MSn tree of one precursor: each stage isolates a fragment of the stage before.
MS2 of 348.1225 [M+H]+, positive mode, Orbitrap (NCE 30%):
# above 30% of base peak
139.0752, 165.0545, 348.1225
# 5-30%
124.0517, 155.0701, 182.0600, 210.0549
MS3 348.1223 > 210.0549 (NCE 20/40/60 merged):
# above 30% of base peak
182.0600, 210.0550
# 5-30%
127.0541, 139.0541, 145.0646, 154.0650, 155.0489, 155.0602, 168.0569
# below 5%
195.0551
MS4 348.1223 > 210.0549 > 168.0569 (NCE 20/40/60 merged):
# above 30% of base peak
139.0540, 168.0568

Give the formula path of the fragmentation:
C21H18NO4+ -(C8H10O2)-> C13H8NO2+ -(CNO)-> C12H8O+
formula	C21H17NO4
smiles	COc1cc(OC)cc(C(=O)Nc2ccc3c(c2)oc2ccccc23)c1
